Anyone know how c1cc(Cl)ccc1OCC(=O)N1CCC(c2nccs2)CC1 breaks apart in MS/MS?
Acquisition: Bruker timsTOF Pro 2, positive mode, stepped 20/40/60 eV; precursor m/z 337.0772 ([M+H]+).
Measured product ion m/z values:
337.0782:100[C16H18ClN2O2S+] 112.0224:37[C5H6NS+] 167.0645:14[C8H11N2S+] 125.0297:13[C6H7NS+] 111.0004:9[C6H4Cl+] 138.0381:8[C7H8NS+] 169.0803:8[C8H13N2S+] 126.0379:7[C6H8NS+] 319.0666:6[C16H16ClN2OS+] 141.0116:6 96.0818:5[C6H10N+] 113.0191:5 209.0750:4[C10H13N2OS+] 124.0224:4[C6H6NS+] 99.0146:4[C4H5NS+] 152.0539:3[C8H10NS+] 82.0661:3[C5H8N+] 181.0802:3[C9H13N2S+] 86.0068:2[C3H4NS+] 123.0148:2[C6H5NS+]
Collision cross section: 169.9
